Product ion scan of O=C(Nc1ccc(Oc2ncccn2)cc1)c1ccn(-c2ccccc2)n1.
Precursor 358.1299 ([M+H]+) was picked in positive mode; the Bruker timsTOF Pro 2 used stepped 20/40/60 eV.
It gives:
strong (>30%): 171.0558 [C10H7N2O+]
medium (5-30%): 116.0498 142.0529 [C9H6N2+]
weak (<5%): 89.0391 358.1301 [C20H16N5O2+]
Collision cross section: 197.0
